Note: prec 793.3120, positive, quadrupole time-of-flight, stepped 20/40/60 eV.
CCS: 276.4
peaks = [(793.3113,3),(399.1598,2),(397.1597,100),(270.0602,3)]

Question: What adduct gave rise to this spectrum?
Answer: [2M+H]+
Question: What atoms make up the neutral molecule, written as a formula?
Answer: C19H25FN2O4S
Question: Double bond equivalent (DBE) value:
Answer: 8
